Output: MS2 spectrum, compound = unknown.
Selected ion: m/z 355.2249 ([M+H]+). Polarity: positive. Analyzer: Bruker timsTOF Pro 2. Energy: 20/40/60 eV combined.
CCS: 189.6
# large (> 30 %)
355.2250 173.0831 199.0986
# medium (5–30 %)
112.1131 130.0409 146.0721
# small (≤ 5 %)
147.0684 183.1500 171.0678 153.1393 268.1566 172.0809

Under [M+H]+, neutral M equals 355.2249 - 1.0073 = 354.2176 Da.
Tolerance 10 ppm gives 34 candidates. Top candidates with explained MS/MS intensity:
C19H26N6O +2.3 ppm, 99%
C18H30N2O5 +6.1 ppm, 93%
C16H32F2N2O2S +6.7 ppm, 85%
C20H31FO4 -8.5 ppm, 79%
C19H26N6O (+2.3 ppm, RDBE 10) gives the best fit to the product ions.
The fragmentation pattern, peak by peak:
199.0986 C11H11N4+, loss of C8H16N2O
183.1500 C10H19N2O+, loss of C9H8N4
173.0831 C9H9N4+, loss of C10H18N2O
147.0684 C7H7N4+, loss of C12H20N2O
130.0409 C7H4N3+, loss of C12H23N3O
112.1131 C7H14N+, loss of C12H13N5O
Portions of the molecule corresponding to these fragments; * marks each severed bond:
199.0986 *CCN(CC*)c1ccc2nccnc2n1
147.0684 *N(*)c1ccc2nccnc2n1
130.0409 *c1ccc2nccnc2n1
Pretty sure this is c1cnc2ccc(N3CCN(C4CCCN(C(C)C)C4=O)CC3)nc2n1 - formula checks out as C19H26N6O.
